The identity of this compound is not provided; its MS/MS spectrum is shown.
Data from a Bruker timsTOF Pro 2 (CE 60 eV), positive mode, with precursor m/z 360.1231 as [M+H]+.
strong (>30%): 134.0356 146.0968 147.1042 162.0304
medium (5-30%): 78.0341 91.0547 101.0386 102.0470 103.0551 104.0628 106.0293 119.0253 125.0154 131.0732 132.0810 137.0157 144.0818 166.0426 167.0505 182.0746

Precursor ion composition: C17H19ClN5O2+. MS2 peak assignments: 162.0304 C7H4N3O2+, 147.1042 C10H13N+, 146.0968 C10H12N+, 134.0356 C6H4N3O+, 91.0547 C7H7+. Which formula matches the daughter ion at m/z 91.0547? C7H7+. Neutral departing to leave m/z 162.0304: C10H15ClN2. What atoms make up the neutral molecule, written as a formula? C17H18ClN5O2. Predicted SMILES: c1cc(Cl)ccc1C(CN(C)C)NC(=O)c1ccc2n[nH]c(=O)n2c1.
